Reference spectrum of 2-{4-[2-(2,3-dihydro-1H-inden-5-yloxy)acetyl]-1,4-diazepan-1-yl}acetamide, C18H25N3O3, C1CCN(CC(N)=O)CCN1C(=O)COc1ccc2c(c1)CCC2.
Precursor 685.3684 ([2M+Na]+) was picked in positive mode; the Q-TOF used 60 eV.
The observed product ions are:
tall: 354.1800 [C18H25N3NaO3+]
medium: 126.0917 [C7H12NO+]
short: 101.0377 [C8H5+] 136.0311
